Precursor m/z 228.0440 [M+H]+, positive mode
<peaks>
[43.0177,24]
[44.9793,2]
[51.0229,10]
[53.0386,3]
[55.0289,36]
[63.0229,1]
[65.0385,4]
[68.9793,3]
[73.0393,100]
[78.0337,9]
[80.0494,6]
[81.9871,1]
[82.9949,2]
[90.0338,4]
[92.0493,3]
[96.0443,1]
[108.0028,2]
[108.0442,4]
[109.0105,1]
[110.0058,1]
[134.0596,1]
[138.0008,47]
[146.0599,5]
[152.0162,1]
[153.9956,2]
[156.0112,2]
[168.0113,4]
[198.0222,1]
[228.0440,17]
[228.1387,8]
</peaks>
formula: C8H9N3O3S
fragments: 138.0008 C6H4NOS+, 78.0337 C5H4N+, 73.0393 C2H5N2O+, 55.0289 C2H3N2+, 43.0177 C2H3O+
class: Benzene and substituted derivatives / Nitrobenzenes
smiles: NNC(=O)CSc1ccccc1[N+](=O)[O-]
instrument: Orbitrap ID-X, MSn scans merged into one pseudo-MS2
collision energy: stepped or merged NCE 15/20/40/60
